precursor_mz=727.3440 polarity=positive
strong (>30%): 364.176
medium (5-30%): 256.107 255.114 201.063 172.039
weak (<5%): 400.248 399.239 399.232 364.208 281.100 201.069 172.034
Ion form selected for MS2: [2M+H]+
What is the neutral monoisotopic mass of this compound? 363.1695
Which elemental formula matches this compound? C20H21N5O2
Substructures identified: amide, benzene ring, piperidine
Top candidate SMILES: CN(c1cccnn1)C1CCN(C(=O)c2coc(-c3ccccc3)n2)CC1
MS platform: Bruker timsTOF Pro 2
Energy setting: 20/40/60 eV combined
CCS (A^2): 257.5
